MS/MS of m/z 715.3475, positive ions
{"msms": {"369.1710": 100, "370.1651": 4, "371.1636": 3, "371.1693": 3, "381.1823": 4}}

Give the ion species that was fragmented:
[2M+Na]+
Which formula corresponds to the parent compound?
C21H22N4O
How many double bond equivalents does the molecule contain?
13
Instrument:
Bruker timsTOF Pro 2
Which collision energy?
stepped 20/40/60 eV
